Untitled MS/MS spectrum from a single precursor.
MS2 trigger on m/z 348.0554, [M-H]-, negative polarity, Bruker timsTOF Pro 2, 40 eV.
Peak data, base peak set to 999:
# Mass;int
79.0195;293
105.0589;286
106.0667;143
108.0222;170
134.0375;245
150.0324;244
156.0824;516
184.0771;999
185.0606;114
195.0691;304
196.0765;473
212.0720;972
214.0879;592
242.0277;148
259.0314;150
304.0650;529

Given [M-H]-, one obtains M = 348.0554 + 1.0073 = 349.0627 Da.
formula_candidates=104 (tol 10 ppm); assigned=C16H15NO6S; error=+1.9 ppm; rdbe=10
The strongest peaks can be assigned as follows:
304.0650 C15H14NO4S-, loss of carbon dioxide (CO2)
242.0277 C13H8NO2S-, loss of C3H6O4
134.0375 C8H6O2-, loss of C8H8NO4S
108.0222 C6H4O2-, loss of C10H10NO4S
106.0667 C7H8N-, loss of C9H6O6S
105.0589 C7H7N-, loss of C9H7O6S
79.0195 C5H3O-, loss of C11H11NO5S
Here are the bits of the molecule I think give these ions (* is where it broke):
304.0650 *c1c(C)cccc1NS(=O)(=O)c1cccc2c1OCCO2
106.0667 *Nc1cccc(C)c1*
105.0589 *Nc1cccc(C)c1*
The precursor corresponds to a C16H15NO6S species with structure Cc1cccc(NS(=O)(=O)c2cccc3c2OCCO3)c1C(=O)O.
